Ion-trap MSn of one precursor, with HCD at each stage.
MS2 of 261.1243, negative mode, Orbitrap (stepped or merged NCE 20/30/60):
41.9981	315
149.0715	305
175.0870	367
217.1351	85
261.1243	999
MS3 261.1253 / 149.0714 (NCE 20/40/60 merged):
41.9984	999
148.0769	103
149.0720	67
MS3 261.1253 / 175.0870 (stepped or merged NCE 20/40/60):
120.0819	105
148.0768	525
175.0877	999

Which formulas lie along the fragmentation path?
C14H17N2O3-, minus C6H8O2 gives C8H9N2O-
C14H17N2O3-, minus C4H6O2 gives C10H11N2O-
{"adduct": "[M-H]-", "formula": "C14H18N2O3", "name": "2-[3-(4,6-dimethylpyridine-2-amido)cyclobutyl]acetic acid", "smiles": "Cc1cc(C)nc(C(=O)NC2CC(CC(=O)O)C2)c1"}
